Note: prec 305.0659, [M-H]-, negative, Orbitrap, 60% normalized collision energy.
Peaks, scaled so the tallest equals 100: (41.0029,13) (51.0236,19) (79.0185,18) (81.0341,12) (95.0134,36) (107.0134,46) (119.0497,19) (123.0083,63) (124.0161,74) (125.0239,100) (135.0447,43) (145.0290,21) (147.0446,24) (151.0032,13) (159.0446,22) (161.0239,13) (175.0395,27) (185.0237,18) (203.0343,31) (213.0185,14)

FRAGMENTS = 203.0343 C11H7O4-, 147.0446 C9H7O2-, 135.0447 C8H7O2-, 125.0239 C6H5O3-, 124.0161 C6H4O3-, 123.0083 C6H3O3-, 107.0134 C6H3O2-, 95.0134 C5H3O2-
FORMULA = C15H14O7
GROUPS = ester; ketone; phenol; benzene ring; furan
SMILES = c1cc(O)c(O)c(O)c1C(=O)Cc1ccc(C(=O)OCC)o1
